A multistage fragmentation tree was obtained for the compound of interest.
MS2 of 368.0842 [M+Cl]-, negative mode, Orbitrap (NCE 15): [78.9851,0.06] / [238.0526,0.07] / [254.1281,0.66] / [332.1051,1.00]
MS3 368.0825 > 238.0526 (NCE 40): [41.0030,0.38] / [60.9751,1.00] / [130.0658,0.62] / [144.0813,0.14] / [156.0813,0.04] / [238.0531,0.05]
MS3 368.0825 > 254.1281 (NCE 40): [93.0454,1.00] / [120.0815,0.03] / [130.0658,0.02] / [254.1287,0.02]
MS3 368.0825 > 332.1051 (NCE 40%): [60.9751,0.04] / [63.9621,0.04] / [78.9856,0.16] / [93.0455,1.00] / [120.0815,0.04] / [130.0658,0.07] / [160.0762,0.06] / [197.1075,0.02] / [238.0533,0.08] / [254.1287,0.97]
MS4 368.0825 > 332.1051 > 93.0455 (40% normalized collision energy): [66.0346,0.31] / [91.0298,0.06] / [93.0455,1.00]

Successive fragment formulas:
C16H19ClN3O3S- -(CH3ClO2S)-> C15H16N3O-
C16H19ClN3O3S- -(ClH)-> C16H18N3O3S- -(C11H13NO3S)-> C5H5N2-
Question: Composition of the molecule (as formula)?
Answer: C16H19N3O3S
Question: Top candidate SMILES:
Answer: Cc1ccc(C)c(N(CC(=O)Nc2cccnc2)S(C)(=O)=O)c1
